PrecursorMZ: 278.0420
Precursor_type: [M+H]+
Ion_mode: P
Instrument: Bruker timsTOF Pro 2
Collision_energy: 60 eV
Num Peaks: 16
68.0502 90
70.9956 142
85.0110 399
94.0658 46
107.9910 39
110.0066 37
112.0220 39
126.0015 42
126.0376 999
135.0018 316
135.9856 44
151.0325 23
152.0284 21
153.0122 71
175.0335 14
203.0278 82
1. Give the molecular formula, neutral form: C12H11N3OS2
2. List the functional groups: thiophene, thiazole, pyrimidine
3. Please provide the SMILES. Cc1nc(C)c(Cn2cnc3sccc3c2=O)s1
